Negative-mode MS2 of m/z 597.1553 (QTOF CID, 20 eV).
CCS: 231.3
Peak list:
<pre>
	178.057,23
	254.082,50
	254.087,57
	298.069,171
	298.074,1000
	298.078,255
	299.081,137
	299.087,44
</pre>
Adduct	[2M-H]-
Formula	C13H17NO5S
